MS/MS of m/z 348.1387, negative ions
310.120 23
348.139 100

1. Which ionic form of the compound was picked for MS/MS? [M-H]-
2. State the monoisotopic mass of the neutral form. 349.1460
3. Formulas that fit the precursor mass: C17H23N3O3S (-0.1 ppm), C13H26ClF2NO5 (-2.2 ppm), C12H24ClN7OS (+2.3 ppm); 33 CHNOPSFCl formulas within 5 ppm
4. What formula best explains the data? C17H23N3O3S
5. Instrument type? Orbitrap ID-X
6. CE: 20% (normalized)
